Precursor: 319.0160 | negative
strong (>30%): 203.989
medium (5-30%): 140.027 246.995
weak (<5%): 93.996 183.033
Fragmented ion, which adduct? [M-H]-. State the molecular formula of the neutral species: C11H13ClN2O5S. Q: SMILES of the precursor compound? CN(CCC(=O)O)S(=O)(=O)c1cc(Cl)cc(C(N)=O)c1. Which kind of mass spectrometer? Bruker timsTOF Pro 2. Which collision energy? 40 eV. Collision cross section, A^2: 162.1.
